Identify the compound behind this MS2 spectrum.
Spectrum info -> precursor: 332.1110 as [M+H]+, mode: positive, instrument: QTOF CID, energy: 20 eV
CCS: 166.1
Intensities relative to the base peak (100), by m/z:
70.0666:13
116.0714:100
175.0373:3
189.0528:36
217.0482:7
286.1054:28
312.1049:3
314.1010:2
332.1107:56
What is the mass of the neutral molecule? 331.1031
Which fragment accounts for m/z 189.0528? C9H8F3O+
Which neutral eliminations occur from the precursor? CH2O2 (formic acid (or H2O + CO)) to 286.1054
Neutral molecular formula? C15H16F3NO4
Anyone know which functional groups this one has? carboxylic acid, amide, benzene ring, pyrrolidine, trifluoromethyl
Putative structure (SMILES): O=C(O)C1CCCN1C(=O)CCc1ccccc1OC(F)(F)F
